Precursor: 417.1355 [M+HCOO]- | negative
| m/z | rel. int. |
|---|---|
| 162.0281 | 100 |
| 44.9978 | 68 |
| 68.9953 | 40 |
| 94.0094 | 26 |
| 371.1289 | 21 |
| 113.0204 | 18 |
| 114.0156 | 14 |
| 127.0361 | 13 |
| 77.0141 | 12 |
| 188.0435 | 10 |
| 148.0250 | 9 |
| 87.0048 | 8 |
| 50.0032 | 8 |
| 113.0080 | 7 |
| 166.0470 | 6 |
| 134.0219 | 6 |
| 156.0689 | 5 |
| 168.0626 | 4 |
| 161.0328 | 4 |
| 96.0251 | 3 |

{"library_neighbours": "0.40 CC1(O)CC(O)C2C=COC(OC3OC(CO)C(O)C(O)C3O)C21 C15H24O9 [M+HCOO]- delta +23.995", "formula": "C17H17F5N4", "smiles": "Fc1ccc(CN2CCC(Nc3ccc(C(F)(F)F)nn3)CC2)cc1F", "instrument": "Orbitrap ID-X", "collision_energy": "NCE 60%"}
